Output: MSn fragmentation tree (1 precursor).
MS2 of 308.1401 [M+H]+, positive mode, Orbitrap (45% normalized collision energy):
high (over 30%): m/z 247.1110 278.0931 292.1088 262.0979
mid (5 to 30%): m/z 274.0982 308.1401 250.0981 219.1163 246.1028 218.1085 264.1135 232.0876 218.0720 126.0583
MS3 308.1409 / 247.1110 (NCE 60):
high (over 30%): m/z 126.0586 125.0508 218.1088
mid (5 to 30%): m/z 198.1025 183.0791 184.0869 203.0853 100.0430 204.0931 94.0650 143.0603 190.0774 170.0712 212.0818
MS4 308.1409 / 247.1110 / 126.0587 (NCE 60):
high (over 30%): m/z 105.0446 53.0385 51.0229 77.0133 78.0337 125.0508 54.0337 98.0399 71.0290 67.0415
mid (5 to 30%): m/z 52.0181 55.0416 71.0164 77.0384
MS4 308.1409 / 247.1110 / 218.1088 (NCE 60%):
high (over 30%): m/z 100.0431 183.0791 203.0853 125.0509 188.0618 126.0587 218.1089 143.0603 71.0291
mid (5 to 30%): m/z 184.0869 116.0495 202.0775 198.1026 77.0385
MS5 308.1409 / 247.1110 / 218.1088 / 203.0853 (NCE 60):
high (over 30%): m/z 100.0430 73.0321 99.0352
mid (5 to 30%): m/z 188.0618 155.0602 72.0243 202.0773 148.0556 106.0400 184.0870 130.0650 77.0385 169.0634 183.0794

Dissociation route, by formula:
C15H19FN3O3+, minus C2H5O2 gives C13H14FN3O+, minus C7H7NO gives C6H7FN2+
C15H19FN3O3+, minus C2H5O2 gives C13H14FN3O+, minus CHO gives C12H13FN3+, minus CH3 gives C11H10FN3+
{"formula": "C15H18FN3O3", "smiles": "CCc1ncnc(Nc2cc(OC)c(OC)c(OC)c2)c1F"}
